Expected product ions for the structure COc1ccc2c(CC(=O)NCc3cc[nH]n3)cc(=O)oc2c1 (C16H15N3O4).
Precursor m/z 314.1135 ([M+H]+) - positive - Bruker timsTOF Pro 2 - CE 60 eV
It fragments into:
**Short (0-5%)** 121.065
**Medium (5-30%)** 102.047 [C8H6+],146.037,174.032,133.065 [C9H9O+],145.065 [C10H9O+],91.055,115.055 [C9H7+],90.047,77.039 [C6H5+],130.042,151.039,105.070
**Tall (30-100%)** 81.045 [C4H5N2+],161.060 [C10H9O2+],118.042 [C6H4N3+]
